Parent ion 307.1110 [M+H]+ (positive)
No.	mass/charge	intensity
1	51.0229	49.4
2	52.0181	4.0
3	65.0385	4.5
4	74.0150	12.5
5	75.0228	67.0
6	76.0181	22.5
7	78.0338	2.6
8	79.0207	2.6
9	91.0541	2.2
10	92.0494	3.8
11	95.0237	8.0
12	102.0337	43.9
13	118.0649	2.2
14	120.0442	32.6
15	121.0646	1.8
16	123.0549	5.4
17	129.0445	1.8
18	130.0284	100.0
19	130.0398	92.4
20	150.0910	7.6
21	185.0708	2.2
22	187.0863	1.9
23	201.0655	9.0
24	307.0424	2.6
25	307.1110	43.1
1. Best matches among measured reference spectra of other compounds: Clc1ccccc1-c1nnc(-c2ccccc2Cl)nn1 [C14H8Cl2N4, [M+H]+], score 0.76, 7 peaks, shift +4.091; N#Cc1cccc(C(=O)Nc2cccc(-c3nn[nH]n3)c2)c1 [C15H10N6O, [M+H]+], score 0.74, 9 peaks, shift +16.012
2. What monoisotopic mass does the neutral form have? 306.1038
3. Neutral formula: C15H18N2O3S
4. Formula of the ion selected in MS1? C15H19N2O3S+
5. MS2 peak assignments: 130.0284 C8H4NO+; 102.0337 C7H4N+; 75.0228 C6H3+
6. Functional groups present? amide; sulfone; nitrile; benzene ring
7. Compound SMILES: CC(C)CS(=O)(=O)C1CN(C(=O)c2ccc(C#N)cc2)C1
8. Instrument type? Orbitrap ID-X, MSn scans merged into one pseudo-MS2
9. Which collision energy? merged NCE 20/30/40/60
